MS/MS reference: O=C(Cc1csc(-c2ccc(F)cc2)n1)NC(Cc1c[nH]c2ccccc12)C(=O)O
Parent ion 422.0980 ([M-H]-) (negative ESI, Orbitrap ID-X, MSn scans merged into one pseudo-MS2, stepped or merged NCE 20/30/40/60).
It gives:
203.0818 = 44 (C11H11N2O2-)
186.0552 = 2 (C11H8NO2-)
159.0921 = 12 (C10H11N2-)
142.0657 = 37
116.0502 = 100 (C8H6N-)
74.0244 = 24 (C2H4NO2-)
72.0087 = 3 (C2H2NO2-)
